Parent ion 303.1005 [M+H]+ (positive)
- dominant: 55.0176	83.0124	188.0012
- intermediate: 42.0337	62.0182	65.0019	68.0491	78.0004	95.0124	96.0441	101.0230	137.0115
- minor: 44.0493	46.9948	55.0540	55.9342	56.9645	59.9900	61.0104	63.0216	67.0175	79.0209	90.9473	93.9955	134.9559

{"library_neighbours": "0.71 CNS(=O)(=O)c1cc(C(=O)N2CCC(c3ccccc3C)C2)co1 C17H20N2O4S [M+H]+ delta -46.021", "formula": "C12H18N2O5S", "fragments": "188.0012 C6H6NO4S+; 83.0124 C4H3O2+; 55.0176 C3H3O+", "smiles": "CCC1COCCN1C(=O)c1coc(S(=O)(=O)NC)c1", "instrument": "Orbitrap ID-X", "collision_energy": "NCE 60%"}
